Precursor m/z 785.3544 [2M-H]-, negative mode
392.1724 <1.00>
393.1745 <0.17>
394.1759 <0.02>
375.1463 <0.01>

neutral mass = 393.1801
formula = C21H23N5O3
fragments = 392.1724 C21H22N5O3-
groups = amide; benzene ring; pyridine; piperidine; imidazole
smiles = C(C(N)=O)C1CCCN(C(=O)c2cccc(-c3cnc4[nH]c(=O)n(C)c4c3)c2)C1
name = 2-[1-(3-{1-methyl-2-oxo-1H,2H,3H-imidazo[4,5-b]pyridin-6-yl}benzoyl)piperidin-3-yl]acetamide
instrument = Bruker timsTOF Pro 2
collision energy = 60 eV
ccs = 272.7
